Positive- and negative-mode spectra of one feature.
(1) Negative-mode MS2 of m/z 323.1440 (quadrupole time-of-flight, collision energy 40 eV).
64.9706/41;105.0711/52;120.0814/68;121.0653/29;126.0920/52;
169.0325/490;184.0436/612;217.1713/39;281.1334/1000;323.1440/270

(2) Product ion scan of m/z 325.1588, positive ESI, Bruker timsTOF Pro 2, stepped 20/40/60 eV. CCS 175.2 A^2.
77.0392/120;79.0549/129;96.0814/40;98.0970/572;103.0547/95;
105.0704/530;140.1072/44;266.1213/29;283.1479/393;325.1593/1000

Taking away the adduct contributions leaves 324.1513 from 323.1440 as [M-H]-; 324.1515 from 325.1588 as [M+H]+.
Which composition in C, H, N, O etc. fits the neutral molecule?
C16H24N2O3S
Give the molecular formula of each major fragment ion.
from the [M+H]+ precursor, 283.1479 C14H23N2O2S+; 105.0704 C8H9+; 98.0970 C6H12N+; 79.0549 C6H7+; 77.0392 C6H5+
Top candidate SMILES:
c1cc(C)cc(S(=O)(=O)NCC2CCN(C(C)=O)CC2)c1C
